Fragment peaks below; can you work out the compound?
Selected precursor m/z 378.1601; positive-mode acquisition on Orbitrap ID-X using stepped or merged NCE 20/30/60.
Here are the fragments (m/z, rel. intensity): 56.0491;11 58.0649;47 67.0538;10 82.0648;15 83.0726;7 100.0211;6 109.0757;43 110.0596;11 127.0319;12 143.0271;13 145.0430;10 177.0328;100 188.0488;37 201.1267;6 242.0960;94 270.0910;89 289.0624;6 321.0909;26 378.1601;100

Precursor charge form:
[M+H]+
Any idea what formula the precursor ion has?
C17H24N5O3S+
Going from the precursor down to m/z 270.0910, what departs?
C6H8N2
Which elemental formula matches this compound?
C17H23N5O3S
Functional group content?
amide, sulfonamide, pyridine, piperidine, imidazole
Give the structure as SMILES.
CCn1cnc(S(=O)(=O)N2CCC(C(=O)Nc3ncccc3C)CC2)c1
Common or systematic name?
1-[(1-ethyl-1H-imidazol-4-yl)sulfonyl]-N-(3-methylpyridin-2-yl)piperidine-4-carboxamide
